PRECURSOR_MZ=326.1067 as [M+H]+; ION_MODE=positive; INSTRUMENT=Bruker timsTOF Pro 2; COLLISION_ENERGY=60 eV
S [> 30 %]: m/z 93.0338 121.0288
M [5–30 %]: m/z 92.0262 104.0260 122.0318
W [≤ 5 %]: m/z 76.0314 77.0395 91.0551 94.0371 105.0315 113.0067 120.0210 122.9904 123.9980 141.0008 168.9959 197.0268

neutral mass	325.0984
precursor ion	C15H20NO5S+
fragments	197.0268 C9H9O3S+; 141.0008 C6H5O2S+; 123.9980 C6H4OS+; 121.0288 C7H5O2+; 104.0260 C7H4O+; 93.0338 C6H5O+; 92.0262 C6H4O+; 76.0314 C6H4+
formula	C15H19NO5S
rdbe	7
groups	carboxylic acid; amide; sulfone; benzene ring; piperidine
smiles	CCS(=O)(=O)c1ccc(C(=O)N2CCCC(C(=O)O)C2)cc1
